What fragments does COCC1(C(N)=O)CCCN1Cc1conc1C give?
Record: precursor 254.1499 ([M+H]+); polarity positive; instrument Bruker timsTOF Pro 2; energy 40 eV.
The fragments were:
68.049;0.348(C4H6N+) 80.049;0.047(C5H6N+) 82.065;0.228(C5H8N+) 84.081;0.049(C5H10N+) 85.064;0.035(C5H9O+) 86.060;0.022(C4H8NO+) 96.044;0.311(C5H6NO+) 110.060;0.033(C6H8NO+) 114.092;1.000(C6H12NO+) 127.087;0.029(C6H11N2O+)
